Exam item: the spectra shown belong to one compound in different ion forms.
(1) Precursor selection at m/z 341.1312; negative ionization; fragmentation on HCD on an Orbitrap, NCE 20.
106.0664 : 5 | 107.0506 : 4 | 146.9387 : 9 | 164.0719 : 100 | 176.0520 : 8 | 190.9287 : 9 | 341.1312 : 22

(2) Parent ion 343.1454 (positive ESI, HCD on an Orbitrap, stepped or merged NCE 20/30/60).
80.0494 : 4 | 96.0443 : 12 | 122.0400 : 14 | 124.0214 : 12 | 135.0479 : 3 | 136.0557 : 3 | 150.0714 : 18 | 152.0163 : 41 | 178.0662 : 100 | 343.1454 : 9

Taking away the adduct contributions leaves 342.1385 from 341.1312 as [M-H]-, 342.1381 from 343.1454 as [M+H]+.
Based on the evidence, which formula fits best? C19H19FN2O3
For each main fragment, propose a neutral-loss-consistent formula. from the [M+H]+ precursor, 178.0662 C10H9FNO+; 150.0714 C9H9FN+; 122.0400 C7H5FN+; 96.0443 C5H6NO+; 80.0494 C5H6N+
Proposed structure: Cc1ccccc1OCC(=O)NC1CC(=O)N(c2ccc(F)cc2)C1
